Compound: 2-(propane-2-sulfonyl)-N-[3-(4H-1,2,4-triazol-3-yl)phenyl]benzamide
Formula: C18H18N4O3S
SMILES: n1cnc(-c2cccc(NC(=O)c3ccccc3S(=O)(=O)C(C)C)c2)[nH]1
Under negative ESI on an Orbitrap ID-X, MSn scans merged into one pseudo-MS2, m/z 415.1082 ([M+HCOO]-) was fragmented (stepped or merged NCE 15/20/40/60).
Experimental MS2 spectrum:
            mz  INTENSITY [%]          label
--------------------------------------------
       41.0139              3
       63.9622              7           O2S-
      131.0615              6
      141.0013              3       C6H5O2S-
      159.0674            100        C8H7N4-
      185.0465             22       C9H5N4O-
      261.0777              2      C15H9N4O-
      263.0935              7     C15H11N4O-
      369.1022             56   C18H17N4O3S-
